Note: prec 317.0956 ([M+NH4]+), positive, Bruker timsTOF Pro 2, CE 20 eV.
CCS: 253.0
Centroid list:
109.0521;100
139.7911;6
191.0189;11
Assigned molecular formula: C16H13NO3S
Which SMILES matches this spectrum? O=S(=O)(Nc1cccc(O)c1)c1ccc2ccccc2c1
Structure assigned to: N-(3-hydroxyphenyl)naphthalene-2-sulfonamide
